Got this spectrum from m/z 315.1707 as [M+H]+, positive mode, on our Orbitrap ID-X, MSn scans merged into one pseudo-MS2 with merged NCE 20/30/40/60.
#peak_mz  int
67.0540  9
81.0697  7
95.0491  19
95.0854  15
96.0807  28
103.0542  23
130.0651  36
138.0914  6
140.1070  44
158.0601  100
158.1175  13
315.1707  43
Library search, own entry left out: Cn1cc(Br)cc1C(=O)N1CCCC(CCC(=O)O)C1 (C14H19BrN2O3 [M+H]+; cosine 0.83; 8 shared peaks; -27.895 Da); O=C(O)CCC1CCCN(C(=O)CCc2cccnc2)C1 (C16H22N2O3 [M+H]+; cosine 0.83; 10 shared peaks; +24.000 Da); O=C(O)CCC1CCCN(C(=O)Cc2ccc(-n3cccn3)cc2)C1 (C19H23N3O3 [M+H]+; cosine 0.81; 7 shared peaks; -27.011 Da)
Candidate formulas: C18H22N2O3 (+1.2 ppm), C11H28ClN4O2P (-1.3 ppm), C10H26N4O5S (+3.3 ppm), C15H29ClF2S (-3.9 ppm), C17H27ClO3 (-4.6 ppm); 19 CHNOPSFCl formulas within 5 ppm
Suggest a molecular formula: C18H22N2O3
Precursor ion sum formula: C18H23N2O3+
Any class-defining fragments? 130.0651 = indolylmethyl (quinolinium)
Functional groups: carboxylic acid; amide; benzene ring; indole; piperidine
Best-matching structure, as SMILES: Cc1[nH]c2ccccc2c1C(=O)N1CCCC(CCC(=O)O)C1
